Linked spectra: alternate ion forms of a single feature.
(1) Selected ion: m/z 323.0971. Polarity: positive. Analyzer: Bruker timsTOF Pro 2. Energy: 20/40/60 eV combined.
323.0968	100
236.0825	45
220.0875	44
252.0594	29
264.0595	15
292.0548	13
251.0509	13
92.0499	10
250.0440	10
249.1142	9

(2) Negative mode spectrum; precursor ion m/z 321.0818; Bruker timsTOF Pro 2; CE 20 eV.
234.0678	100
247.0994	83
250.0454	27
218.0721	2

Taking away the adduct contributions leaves 322.0898 from 323.0971 as [M+H]+, 322.0891 from 321.0818 as [M-H]-.
MolecularFormula: C17H14N4OS. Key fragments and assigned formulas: from the [M-H]- precursor, 250.0454 C14H8N3S-. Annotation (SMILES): C(Sc1nc2ccccc2c2nc3ccccc3n12)C(=O)NC.
